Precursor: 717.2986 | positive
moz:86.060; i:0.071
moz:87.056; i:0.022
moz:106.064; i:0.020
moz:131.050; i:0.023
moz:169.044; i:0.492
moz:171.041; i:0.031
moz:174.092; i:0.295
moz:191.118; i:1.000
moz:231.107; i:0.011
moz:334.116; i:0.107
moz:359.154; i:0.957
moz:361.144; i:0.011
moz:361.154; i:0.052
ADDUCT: [2M+H]+
NEUTRAL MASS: 358.1463
FORMULA: C18H22N4O2S
PRECURSOR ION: C36H45N8O4S2+
FRAGMENTS: 359.154 C18H23N4O2S+; 191.118 C11H15N2O+; 169.044 C7H9N2OS+
RDBE: 10
SMILES: CCCc1cnc(NC(=O)N2CCNC(=O)CC2c2ccccc2)s1
INSTRUMENT: Bruker timsTOF Pro 2
COLLISION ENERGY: 20/40/60 eV combined
CCS: 260.8
